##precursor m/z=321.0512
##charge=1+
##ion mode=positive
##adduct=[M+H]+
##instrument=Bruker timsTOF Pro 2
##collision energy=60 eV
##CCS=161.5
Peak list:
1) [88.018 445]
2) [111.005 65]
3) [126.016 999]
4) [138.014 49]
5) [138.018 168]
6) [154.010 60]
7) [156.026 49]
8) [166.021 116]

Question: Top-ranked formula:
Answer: C12H11F3N2O3S
Question: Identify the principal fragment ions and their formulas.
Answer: 138.014 C7H2F2N+
Question: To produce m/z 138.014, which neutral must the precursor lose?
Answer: C5H10FNO3S
Question: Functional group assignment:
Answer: alcohol, nitrile, sulfonamide, benzene ring, pyrrolidine, aryl fluoride
Question: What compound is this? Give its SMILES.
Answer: N#Cc1cc(F)c(S(=O)(=O)N2CC(F)CC2CO)c(F)c1
